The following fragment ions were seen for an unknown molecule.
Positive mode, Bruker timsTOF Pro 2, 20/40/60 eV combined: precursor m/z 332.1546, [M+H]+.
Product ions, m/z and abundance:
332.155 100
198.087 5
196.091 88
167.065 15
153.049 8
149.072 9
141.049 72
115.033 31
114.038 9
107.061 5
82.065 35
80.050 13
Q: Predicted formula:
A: C16H21N5OS
Q: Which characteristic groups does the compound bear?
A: amide; tertiary amine; aniline nitrogen; pyridine; piperazine; thiazole
Q: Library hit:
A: 2-[4-(4-methyl-1,3-thiazol-2-yl)piperazin-1-yl]-N-[(pyridin-2-yl)methyl]acetamide
Q: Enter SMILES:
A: Cc1csc(N2CCN(CC(=O)NCc3ccccn3)CC2)n1
